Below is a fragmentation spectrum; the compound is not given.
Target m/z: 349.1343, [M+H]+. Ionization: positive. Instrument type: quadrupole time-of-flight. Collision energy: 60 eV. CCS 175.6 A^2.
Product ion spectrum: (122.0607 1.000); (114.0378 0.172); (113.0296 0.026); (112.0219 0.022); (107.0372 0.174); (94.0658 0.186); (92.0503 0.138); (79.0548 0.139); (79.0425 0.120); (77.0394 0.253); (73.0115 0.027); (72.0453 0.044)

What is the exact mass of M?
348.1256
What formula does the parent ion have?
C16H21N4O3S+
What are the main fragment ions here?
122.0607 C7H8NO+, 94.0658 C6H8N+, 77.0394 C6H5+
m/z 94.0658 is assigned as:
C6H8N+
What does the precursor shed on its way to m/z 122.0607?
C9H13N3O2S
What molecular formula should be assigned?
C16H20N4O3S
From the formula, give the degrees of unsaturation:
9
What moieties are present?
methoxy, urea, pyridine, morpholine, thiazole
Assigned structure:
COc1cccc(CNC(=O)N2CCOC(c3nc(C)cs3)C2)n1
Known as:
N-[(6-methoxypyridin-2-yl)methyl]-2-(4-methyl-1,3-thiazol-2-yl)morpholine-4-carboxamide
